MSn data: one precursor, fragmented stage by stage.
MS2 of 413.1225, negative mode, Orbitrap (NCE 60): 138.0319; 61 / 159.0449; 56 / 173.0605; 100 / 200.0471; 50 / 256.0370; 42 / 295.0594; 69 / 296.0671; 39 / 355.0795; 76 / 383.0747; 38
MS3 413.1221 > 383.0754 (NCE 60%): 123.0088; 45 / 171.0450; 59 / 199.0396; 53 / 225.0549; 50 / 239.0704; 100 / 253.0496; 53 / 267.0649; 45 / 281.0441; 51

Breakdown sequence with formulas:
C22H21O8- -(C2H6)-> C20H15O8-
{"adduct": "[M-H]-", "formula": "C22H22O8", "class": "Lignans, neolignans and related compounds / Lignan lactones", "np_class": "Shikimates and Phenylpropanoids / Lignans / Arylnaphthalene and aryltetralin lignans", "name": "beta-Peltatin", "smiles": "COc1cc(C2c3cc4c(c(O)c3CC3COC(=O)C32)OCO4)cc(OC)c1OC"}
